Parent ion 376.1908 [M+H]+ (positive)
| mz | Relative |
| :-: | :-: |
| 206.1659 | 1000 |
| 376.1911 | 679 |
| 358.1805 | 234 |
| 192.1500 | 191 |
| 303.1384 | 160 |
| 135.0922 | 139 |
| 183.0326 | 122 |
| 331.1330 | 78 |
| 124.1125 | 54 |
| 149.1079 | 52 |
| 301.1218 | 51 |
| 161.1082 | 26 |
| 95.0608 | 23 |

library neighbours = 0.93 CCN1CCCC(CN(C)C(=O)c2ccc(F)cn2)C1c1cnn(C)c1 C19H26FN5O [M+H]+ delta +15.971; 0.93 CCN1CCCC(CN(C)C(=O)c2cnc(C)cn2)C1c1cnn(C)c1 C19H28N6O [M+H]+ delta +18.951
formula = C19H26ClN5O
fragments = 358.1805 C19H25ClN5+, 206.1659 C12H20N3+, 192.1500 C11H18N3+
neutral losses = H2O (water) to 358.1805
smiles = CCN1CCCC(CN(C)C(=O)c2ccc(Cl)cn2)C1c1cnn(C)c1
instrument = Bruker timsTOF Pro 2
collision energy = 20 eV
ccs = 191.2
